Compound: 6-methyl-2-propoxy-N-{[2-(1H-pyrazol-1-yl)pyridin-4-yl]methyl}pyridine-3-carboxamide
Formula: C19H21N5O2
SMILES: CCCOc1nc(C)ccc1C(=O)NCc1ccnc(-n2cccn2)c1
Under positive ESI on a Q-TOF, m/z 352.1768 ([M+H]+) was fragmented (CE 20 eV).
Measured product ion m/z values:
310.1302 100
352.1772 78
175.0986 40
136.0398 31
292.1199 6
178.0872 6
Collision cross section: 189.6
